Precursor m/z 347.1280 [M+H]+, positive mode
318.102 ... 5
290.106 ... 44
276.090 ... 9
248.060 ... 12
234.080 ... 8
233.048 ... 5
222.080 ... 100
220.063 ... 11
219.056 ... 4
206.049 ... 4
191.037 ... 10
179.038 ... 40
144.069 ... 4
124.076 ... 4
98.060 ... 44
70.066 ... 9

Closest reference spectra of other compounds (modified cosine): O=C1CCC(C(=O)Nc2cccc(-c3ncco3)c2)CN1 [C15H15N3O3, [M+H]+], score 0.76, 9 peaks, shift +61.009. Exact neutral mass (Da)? 346.1197. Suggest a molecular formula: C17H19ClN4O2. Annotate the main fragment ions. 290.106 C15H17ClN3O+; 248.060 C12H11ClN3O+; 222.080 C11H13ClN3+; 220.063 C11H11ClN3+; 191.037 C10H8ClN2+; 179.038 C9H8ClN2+; 98.060 C5H8NO+; 70.066 C4H8N+. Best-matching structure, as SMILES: N#Cc1ccc(N2CCN(C(=O)C3CCC(=O)NC3)CC2)c(Cl)c1. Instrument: Bruker timsTOF Pro 2. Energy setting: 40 eV. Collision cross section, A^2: 190.6.
